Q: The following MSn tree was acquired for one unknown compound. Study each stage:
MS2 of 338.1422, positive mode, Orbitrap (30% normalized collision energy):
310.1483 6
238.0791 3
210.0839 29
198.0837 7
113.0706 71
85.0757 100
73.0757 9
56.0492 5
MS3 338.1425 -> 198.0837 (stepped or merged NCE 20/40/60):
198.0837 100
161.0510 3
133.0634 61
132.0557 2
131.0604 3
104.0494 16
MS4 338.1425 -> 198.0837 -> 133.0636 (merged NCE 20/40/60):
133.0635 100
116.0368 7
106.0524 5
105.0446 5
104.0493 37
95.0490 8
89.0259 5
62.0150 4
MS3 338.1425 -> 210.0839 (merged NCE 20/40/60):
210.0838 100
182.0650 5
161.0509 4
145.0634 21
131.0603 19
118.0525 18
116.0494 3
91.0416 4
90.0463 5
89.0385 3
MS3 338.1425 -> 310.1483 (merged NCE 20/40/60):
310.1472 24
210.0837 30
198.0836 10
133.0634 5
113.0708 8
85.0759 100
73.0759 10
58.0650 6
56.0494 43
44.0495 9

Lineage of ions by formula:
C15H18F2N5O2+ -(C6H8N2O2)-> C9H10F2N3+ -(C2H3F2)-> C7H7N3+
C15H18F2N5O2+ -(C5H8N2O2)-> C10H10F2N3+
C15H18F2N5O2+ -(CO)-> C14H18F2N5O+
Adduct: [M+H]+. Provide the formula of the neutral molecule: C15H17F2N5O2. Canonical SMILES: C(F)(F)Cn1nc(NC(=O)CN2CCNC(=O)C2)c2ccccc21.
